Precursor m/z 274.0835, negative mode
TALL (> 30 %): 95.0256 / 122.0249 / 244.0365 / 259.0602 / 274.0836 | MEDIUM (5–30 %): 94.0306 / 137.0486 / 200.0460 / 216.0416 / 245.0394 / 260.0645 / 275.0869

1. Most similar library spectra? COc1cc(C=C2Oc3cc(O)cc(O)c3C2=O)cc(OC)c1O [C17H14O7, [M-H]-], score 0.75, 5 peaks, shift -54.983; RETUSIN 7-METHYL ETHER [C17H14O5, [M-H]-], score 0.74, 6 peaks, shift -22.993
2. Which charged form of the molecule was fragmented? [M-H]-
3. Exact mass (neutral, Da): 275.0906
4. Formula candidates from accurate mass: C13H13N3O4 (+0.6 ppm), C14H9N7 (-4.2 ppm), C14H14FN3S (+5.6 ppm), C12H16F2NO2P (+7.7 ppm); 28 CHNOPSFCl formulas within 10 ppm
5. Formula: C13H13N3O4
6. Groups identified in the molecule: amide; methoxy; benzene ring
7. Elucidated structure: COc1ccc(NC(=O)c2ccc(=O)[nH]n2)cc1OC
8. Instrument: Bruker timsTOF Pro 2
9. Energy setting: stepped 20/40/60 eV
10. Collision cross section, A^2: 169.2
